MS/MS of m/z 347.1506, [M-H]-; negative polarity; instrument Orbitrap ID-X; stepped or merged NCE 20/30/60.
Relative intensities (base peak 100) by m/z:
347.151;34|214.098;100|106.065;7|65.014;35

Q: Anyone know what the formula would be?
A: C20H20N4O2
Q: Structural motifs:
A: amide; benzene ring; pyrazole
Q: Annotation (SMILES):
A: Cc1ccc(NC(=O)c2cc(C(=O)Nc3ccc(C)cc3)n(C)n2)cc1
